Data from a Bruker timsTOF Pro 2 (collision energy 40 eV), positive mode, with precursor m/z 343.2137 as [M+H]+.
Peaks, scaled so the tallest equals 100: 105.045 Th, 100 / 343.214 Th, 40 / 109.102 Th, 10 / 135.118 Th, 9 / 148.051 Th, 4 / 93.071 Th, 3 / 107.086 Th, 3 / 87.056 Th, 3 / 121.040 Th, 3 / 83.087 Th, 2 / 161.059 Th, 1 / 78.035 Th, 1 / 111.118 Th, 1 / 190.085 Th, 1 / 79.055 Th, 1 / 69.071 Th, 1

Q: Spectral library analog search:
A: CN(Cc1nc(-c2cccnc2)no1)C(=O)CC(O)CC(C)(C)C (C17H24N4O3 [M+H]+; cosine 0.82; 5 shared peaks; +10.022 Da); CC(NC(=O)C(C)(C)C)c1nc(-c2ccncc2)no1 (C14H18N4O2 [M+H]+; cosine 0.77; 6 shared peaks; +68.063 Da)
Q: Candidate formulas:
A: C19H26N4O2 (+2.5 ppm), C9H24F2N10O2 (+3.6 ppm), C18H30O6 (+6.4 ppm); 33 CHNOPSFCl formulas within 10 ppm
Q: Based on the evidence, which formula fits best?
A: C19H26N4O2
Q: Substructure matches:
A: amide, pyridine
Q: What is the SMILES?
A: CC(CC(=O)N(C)Cc1nc(-c2cccnc2)no1)C1CCCCC1
